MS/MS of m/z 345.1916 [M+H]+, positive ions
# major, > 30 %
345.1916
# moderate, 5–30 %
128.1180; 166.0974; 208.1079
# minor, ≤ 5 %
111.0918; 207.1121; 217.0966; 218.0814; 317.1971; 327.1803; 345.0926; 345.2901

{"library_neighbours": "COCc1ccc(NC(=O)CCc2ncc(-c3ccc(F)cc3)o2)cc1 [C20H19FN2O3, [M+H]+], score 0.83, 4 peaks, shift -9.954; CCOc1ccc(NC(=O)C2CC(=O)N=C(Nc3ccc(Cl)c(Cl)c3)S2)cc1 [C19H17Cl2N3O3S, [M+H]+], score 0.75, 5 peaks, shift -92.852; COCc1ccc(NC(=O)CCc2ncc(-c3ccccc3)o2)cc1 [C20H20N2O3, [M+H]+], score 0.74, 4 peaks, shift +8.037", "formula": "C18H24N4O3", "fragments": "208.1079 C10H14N3O2+; 166.0974 C8H12N3O+; 128.1180 C6H14N3+", "smiles": "CCOc1ccc(NC(=O)C2CC(=O)NC(N3CCCCC3)=N2)cc1", "instrument": "Orbitrap ID-X", "collision_energy": "NCE 20%"}
